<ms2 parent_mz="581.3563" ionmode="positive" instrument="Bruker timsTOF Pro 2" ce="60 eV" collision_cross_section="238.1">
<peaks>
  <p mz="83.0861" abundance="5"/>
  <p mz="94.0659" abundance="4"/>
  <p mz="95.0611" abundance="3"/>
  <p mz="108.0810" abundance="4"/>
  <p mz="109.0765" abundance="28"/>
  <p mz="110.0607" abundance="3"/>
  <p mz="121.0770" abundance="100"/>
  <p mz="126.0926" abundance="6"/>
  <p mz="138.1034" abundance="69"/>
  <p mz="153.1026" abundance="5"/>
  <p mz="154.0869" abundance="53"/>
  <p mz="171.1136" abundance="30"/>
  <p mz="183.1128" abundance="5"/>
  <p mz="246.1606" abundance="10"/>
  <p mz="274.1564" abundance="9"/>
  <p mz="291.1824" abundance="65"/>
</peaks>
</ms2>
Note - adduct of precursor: [2M+H]+. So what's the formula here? C15H22N4O2. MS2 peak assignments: 291.1824 C15H23N4O2+, 138.1034 C7H12N3+, 121.0770 C7H9N2+. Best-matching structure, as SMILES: CCC1CC(C(=O)N2CCCc3n[nH]cc3C2)CC(=O)N1. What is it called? 6-ethyl-4-{2H,4H,5H,6H,7H,8H-pyrazolo[4,3-c]azepine-5-carbonyl}piperidin-2-one.
